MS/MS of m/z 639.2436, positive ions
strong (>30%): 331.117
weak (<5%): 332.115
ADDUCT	[2M+Na]+
FORMULA	C17H16N4O2
INSTRUMENT	Bruker timsTOF Pro 2
COLLISION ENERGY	20 eV
CCS	247.2
